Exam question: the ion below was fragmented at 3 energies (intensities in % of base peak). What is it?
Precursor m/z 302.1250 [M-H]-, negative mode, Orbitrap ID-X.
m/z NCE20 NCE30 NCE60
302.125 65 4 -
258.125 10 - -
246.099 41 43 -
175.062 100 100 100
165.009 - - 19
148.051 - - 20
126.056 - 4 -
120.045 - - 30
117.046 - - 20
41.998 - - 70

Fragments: 246.099 C11H12N5O2-; 175.062 C8H7N4O-; 120.045 C7H6NO-; 41.998 CNO-
Formula: C14H17N5O3
Smiles: CCC(=O)NC(C)C(=O)Nc1cccc(-c2n[nH]c(=O)[nH]2)c1
